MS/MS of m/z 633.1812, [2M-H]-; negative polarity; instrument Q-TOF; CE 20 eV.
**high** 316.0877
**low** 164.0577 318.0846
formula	C14H15N5O2S
rdbe	10
smiles	C(SCc1cccc(OC)c1)c1cc(=O)n2nc(N)[nH]c2n1
